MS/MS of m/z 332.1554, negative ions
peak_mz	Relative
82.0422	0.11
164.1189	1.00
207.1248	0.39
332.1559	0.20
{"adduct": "[M-H]-", "formula": "C16H23N5OS", "precursor_ion": "C16H22N5OS-", "fragments": "207.1248 C10H15N4O-; 164.1189 C9H14N3-; 82.0422 C3H4N3-", "smiles": "s1c(C)cnc1CCNC(=O)Nc1ccnn1C1CCCCC1", "name": "1-(1-cyclohexyl-1H-pyrazol-5-yl)-3-[2-(5-methyl-1,3-thiazol-2-yl)ethyl]urea", "instrument": "Bruker timsTOF Pro 2", "collision_energy": "20 eV", "ccs": "185.7"}
